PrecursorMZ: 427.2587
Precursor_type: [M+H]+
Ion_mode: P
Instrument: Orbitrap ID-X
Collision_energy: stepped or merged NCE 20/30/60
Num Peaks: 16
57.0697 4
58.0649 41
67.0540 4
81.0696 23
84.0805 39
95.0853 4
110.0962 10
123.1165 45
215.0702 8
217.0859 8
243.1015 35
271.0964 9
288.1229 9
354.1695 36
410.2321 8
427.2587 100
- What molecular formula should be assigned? C25H34N2O4
- Suggested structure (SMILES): Cc1cc(OC(C)C(=O)NC2CC(C)(C)NC(C)(C)C2)c2c3c(c(=O)oc2c1)CCC3
